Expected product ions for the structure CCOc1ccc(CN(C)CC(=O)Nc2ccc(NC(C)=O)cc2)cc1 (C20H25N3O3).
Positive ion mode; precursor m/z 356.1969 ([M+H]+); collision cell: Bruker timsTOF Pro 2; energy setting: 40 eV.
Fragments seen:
77.038,4
107.049,100
135.081,29
153.034,4
CCS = 193.2
